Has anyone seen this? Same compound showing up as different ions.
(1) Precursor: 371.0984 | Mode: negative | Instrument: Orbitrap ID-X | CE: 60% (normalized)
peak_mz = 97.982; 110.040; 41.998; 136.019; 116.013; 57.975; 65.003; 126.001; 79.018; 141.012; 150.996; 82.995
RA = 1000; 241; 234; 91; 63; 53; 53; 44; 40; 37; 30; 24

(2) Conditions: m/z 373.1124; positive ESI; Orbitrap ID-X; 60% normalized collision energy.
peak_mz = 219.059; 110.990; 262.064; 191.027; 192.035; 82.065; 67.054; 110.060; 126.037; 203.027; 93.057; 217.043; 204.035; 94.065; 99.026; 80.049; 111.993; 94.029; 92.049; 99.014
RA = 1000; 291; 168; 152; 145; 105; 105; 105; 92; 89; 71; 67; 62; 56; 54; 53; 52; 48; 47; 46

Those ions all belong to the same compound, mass 372.1057 from 371.0984 as [M-H]-, 372.1051 from 373.1124 as [M+H]+.
Question: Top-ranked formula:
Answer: C18H17FN4O2S
Question: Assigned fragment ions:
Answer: from the [M+H]+ precursor, 262.064 C12H12N3O2S+, 219.059 C11H11N2OS+, 192.035 C9H8N2OS+, 191.027 C9H7N2OS+, 82.065 C5H8N+
Question: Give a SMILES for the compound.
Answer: O=C(Nc1ccc(F)cc1)N1CCC(c2nnc(-c3ccco3)s2)CC1
